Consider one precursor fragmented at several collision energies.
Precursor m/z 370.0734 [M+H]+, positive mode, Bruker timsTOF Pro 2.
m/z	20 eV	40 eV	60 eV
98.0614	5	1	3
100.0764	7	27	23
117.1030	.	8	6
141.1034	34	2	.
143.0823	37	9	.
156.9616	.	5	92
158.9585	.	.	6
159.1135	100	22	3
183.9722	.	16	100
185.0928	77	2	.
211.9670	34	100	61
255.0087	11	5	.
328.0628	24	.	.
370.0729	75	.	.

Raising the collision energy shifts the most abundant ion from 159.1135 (C7H15N2O2+) to 183.9722 (C8H4Cl2N+).
formula: C16H17Cl2N3O3
smiles: CC(=O)NCC1CN(C(=O)c2[nH]c3ccc(Cl)cc3c2Cl)CCO1
name: N-{[4-(3,5-dichloro-1H-indole-2-carbonyl)morpholin-2-yl]methyl}acetamide
